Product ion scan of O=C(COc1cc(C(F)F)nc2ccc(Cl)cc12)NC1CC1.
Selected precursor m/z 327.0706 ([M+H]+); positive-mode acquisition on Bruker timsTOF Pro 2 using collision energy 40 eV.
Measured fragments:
>30%: m/z 210.012; 230.018
5-30%: m/z 70.065; 98.061
<5%: m/z 68.049; 162.011
